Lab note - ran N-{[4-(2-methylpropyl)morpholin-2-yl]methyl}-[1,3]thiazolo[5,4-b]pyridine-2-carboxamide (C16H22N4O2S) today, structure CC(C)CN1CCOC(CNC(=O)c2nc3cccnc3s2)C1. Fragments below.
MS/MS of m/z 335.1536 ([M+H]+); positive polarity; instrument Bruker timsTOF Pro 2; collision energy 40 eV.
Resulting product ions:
(82.0661, 5) C5H8N+; (98.0606, 22) C5H8NO+; (100.0762, 24) C5H10NO+; (130.1232, 9) C7H16NO+; (135.0019, 5) C6H3N2S+; (137.0174, 45) C6H5N2S+; (143.0821, 39) C6H11N2O2+; (154.1234, 20) C9H16NO+; (156.1388, 29) C9H18NO+; (162.9968, 22) C7H3N2OS+; (165.0125, 8) C7H5N2OS+; (199.1449, 100) C10H19N2O2+
